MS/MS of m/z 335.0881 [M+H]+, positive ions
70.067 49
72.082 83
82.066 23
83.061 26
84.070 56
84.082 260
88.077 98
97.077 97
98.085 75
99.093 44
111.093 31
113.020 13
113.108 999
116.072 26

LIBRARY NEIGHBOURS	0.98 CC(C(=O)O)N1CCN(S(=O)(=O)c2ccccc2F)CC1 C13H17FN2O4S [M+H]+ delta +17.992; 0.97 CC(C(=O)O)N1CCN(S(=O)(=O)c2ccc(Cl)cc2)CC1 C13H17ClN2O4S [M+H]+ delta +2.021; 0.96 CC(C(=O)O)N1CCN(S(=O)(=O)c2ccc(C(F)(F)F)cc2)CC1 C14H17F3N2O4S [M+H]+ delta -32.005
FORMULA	C13H16F2N2O4S
FRAGMENTS	113.108 C6H13N2+; 88.077 C4H10NO+; 84.082 C5H10N+
SMILES	CC(C(=O)O)N1CCN(S(=O)(=O)c2c(F)cccc2F)CC1
NAME	2-[4-(2,6-difluorobenzenesulfonyl)piperazin-1-yl]propanoic acid
INSTRUMENT	Bruker timsTOF Pro 2
COLLISION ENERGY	60 eV
CCS	171.1
